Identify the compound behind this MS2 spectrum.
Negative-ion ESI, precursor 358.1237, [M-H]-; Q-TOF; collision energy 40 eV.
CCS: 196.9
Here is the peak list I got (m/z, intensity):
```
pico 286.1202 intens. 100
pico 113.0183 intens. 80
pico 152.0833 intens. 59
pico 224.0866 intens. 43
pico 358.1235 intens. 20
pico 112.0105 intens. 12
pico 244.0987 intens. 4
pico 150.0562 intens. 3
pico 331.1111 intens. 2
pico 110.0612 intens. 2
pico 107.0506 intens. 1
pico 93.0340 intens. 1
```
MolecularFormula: C18H21N3O3S
Compound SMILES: Cc1csc(NC(=O)C2CCN(C(=O)C3CC3c3ccco3)CC2)n1
Can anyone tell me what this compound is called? 1-[2-(furan-2-yl)cyclopropanecarbonyl]-N-(4-methyl-1,3-thiazol-2-yl)piperidine-4-carboxamide
